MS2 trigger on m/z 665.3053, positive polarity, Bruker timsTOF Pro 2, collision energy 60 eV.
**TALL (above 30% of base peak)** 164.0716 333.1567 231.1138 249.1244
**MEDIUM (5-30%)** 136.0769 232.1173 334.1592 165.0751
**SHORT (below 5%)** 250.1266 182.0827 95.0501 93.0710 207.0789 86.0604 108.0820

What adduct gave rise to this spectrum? [2M+H]+. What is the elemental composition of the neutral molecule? C16H20N4O4. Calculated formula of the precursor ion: C32H41N8O8+. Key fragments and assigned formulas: 249.1244 C13H17N2O3+; 231.1138 C13H15N2O2+; 164.0716 C9H10NO2+; 136.0769 C8H10NO+. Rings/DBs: 9. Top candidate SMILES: Cc1noc(C2CC(O)CN2C(=O)c2cc(O)nc(C(C)C)c2)n1.
